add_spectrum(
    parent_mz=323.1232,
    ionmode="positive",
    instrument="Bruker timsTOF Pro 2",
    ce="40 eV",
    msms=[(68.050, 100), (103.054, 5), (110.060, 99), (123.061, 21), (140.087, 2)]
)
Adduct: [M+H]+
Neutral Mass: 322.1151
Formula: C16H19FN2O2S
Rdbe: 8
Smiles: Cc1noc(C)c1CSCC(=O)NCCc1ccc(F)cc1
